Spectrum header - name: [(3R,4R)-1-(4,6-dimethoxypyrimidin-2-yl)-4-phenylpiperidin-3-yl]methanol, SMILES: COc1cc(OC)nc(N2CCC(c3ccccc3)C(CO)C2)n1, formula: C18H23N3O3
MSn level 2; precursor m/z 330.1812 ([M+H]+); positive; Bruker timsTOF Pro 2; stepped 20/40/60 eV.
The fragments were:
330.183: 100 "C18H24N3O3+", 312.171: 5 "C18H22N3O2+", 208.109: 17 "C10H14N3O2+", 182.093: 32 "C8H12N3O2+", 178.062: 4 "C8H8N3O2+", 168.077: 11 "C7H10N3O2+", 166.062: 3 "C7H8N3O2+", 139.051: 10 "C6H7N2O2+", 129.070: 5 "C10H9+", 117.070: 3 "C9H9+", 115.055: 3 "C9H7+", 91.055: 5 "C7H7+"
